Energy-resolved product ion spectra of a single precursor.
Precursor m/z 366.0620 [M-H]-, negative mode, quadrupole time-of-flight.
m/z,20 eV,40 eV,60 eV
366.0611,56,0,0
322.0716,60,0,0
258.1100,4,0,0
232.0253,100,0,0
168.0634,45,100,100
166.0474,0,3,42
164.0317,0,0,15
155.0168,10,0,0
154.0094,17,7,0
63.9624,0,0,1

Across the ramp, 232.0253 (C9H8F2NO2S-) is the base peak at the low end and 168.0634 (C9H8F2N-) at the high end.
fragments: 322.0716 C16H14F2NO2S-, 232.0253 C9H8F2NO2S-, 168.0634 C9H8F2N-, 166.0474 C9H6F2N-, 155.0168 C7H7O2S-
formula: C17H15F2NO4S
smiles: Cc1ccc(S(=O)(=O)N2CCCc3c(F)cc(F)cc32)cc1C(=O)O
